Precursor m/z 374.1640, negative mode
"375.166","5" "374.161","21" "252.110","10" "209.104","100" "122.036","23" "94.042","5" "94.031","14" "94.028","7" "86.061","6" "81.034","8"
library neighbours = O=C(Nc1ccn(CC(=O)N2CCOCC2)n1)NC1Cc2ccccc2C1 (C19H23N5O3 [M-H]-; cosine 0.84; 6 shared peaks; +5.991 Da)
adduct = [M-H]-
formula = C18H22FN5O3
precursor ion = C18H21FN5O3-
groups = amide; urea; benzene ring; morpholine; pyrazole; aryl fluoride
smiles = O=C(NCCc1cccc(F)c1)Nc1ccn(CC(=O)N2CCOCC2)n1
name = 1-[2-(3-fluorophenyl)ethyl]-3-{1-[2-(morpholin-4-yl)-2-oxoethyl]-1H-pyrazol-3-yl}urea
instrument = Bruker timsTOF Pro 2
collision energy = 20 eV
ccs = 194.0
